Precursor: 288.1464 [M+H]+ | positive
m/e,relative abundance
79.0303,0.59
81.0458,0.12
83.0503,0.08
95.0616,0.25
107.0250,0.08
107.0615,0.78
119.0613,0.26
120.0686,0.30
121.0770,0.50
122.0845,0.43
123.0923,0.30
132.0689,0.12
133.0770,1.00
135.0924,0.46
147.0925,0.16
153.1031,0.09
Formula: C14H17N5O2
Precursor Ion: C14H18N5O2+
Name: N-{[(2R,3S)-2-(1-methyl-1H-imidazol-2-yl)oxolan-3-yl]methyl}pyrimidine-4-carboxamide
Smiles: Cn1ccnc1C1OCCC1CNC(=O)c1ccncn1
Instrument: Bruker timsTOF Pro 2
Collision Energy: 60 eV
Ccs: 164.8
